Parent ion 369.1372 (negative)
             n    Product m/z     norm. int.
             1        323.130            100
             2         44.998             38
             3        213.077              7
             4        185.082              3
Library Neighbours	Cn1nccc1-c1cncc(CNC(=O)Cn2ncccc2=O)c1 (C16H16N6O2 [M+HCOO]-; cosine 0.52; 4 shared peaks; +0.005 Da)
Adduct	[M+HCOO]-
Candidate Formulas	C12H22ClF5N2 (-0.5 ppm), C18H17FN4O (+1.1 ppm), C16H22FN2O2P (-4.0 ppm); 20 CHNOPSFCl formulas within 5 ppm
Formula	C18H17FN4O
Fragments	323.130 C18H16FN4O-, 213.077 C11H9N4O-
Neutral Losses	CH2O2 (formic acid from the adduct) to 323.130
Groups	amide; benzene ring; pyridine; pyrazole; aryl fluoride
Smiles	c1(-c2ccnn2C)cncc(CNC(=O)Cc2ccc(F)cc2)c1
Instrument	Orbitrap ID-X
Collision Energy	NCE 20
